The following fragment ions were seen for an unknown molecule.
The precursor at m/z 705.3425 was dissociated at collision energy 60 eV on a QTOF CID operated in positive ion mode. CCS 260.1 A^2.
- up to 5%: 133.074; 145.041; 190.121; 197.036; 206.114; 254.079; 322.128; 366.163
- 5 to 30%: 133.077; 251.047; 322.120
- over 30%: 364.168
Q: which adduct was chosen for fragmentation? [2M+Na]+. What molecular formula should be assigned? C16H27N3O3S. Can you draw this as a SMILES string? CC1CCCCC1NC(=O)C(C)S(=O)(=O)c1nccn1C(C)C. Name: N-(2-methylcyclohexyl)-2-{[1-(propan-2-yl)-1H-imidazol-2-yl]sulfonyl}propanamide.
